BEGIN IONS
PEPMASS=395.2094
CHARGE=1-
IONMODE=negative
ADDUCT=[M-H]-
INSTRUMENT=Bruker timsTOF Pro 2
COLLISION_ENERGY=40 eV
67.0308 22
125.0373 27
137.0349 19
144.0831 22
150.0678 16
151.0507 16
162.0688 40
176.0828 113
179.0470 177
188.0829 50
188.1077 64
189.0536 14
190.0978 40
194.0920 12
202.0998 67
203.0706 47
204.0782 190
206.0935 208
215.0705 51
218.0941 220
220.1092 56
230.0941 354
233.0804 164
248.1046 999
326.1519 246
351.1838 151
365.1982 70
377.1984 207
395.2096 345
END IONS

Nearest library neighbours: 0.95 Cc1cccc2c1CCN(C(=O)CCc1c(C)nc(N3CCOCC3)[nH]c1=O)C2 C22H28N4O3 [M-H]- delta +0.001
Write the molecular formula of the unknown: C22H28N4O3
Substructures: amide; benzene ring; morpholine; pyrimidine
Identify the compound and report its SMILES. Cc1nc(N2CCOCC2)[nH]c(=O)c1CCC(=O)N1Cc2ccccc2CC1C
